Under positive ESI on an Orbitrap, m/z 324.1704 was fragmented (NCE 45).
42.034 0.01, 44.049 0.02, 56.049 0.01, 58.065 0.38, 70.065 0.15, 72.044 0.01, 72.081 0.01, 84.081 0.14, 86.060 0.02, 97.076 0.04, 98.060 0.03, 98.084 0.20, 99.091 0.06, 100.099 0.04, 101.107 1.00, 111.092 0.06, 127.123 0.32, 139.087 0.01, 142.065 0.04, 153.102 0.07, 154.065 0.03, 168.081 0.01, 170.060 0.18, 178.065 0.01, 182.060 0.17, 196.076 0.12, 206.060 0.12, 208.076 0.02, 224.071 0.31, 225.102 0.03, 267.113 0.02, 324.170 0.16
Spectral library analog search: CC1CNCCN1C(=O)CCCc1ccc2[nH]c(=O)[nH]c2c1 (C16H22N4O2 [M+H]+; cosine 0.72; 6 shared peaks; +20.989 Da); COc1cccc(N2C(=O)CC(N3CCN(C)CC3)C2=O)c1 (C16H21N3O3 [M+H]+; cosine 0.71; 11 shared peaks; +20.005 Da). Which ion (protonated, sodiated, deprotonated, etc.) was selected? [M+H]+. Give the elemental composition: C19H21N3O2. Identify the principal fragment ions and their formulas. 224.071 C14H10NO2+, 127.123 C7H15N2+, 101.107 C5H13N2+, 98.084 C5H10N2+, 58.065 C3H8N+. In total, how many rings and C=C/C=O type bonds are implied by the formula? 11. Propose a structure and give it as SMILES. CN1CCN(C2CC(=O)N(c3cccc4ccccc34)C2=O)CC1.
